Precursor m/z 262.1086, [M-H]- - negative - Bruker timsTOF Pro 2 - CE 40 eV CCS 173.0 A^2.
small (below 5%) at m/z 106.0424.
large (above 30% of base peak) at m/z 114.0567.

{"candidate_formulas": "C14H17NO4 (+0.5 ppm), C9H18ClN5O2 (+3.7 ppm), C11H18FNO5 (-3.9 ppm), C12H16F3NO2 (+9.7 ppm); 15 CHNOPSFCl formulas within 10 ppm", "formula": "C14H17NO4", "smiles": "COc1ccccc1CC(=O)N1CCCC1C(=O)O"}
